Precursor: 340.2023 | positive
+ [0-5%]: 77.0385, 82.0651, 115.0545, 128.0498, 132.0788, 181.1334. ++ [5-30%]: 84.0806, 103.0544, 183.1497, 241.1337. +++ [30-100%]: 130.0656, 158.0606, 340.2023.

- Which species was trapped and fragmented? [M+H]+
- Molecular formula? C20H25N3O2
- What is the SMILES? C1CCCN(C2CCCN(Cc3cc4ccccc4[nH]c3=O)C2)C1=O
- Instrument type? Bruker timsTOF Pro 2
- Which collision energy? 20/40/60 eV combined
- CCS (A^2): 181.4
